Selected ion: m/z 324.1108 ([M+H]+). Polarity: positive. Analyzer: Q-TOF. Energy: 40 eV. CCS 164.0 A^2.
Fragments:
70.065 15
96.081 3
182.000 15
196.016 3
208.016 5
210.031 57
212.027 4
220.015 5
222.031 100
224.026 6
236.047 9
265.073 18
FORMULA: C11H16F3N5OS
SMILES: CNC(=O)CN1CCCN(c2nnc(C(F)(F)F)s2)CC1
